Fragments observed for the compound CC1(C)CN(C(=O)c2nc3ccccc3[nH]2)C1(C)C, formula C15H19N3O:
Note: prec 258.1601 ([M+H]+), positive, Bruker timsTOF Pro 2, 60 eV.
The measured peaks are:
63.023 -- 2
90.034 -- 100
117.045 -- 73 <C7H5N2+>
145.040 -- 48 <C8H5N2O+>
Ion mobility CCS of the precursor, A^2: 162.7
